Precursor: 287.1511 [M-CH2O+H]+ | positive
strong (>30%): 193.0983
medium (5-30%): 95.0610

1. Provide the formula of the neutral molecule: C16H20N4O3
2. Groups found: amide, pyrrolidine
3. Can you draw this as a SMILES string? CCc1nocc1C(=O)N1CC2CCCC2(c2nc(C)no2)C1
4. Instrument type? Bruker timsTOF Pro 2
5. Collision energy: 20 eV
6. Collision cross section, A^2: 171.0
